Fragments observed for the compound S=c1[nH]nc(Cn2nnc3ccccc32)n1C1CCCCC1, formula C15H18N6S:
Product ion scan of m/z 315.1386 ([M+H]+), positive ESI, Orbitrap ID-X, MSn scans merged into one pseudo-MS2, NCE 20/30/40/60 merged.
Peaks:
m_z 65.0384; height 508 | m_z 92.0493; height 120 | m_z 116.0274; height 136 |
m_z 120.0554; height 1000 | m_z 132.0224; height 131 | m_z 196.0901; height 135 |
m_z 205.0542; height 76 | m_z 233.0605; height 298
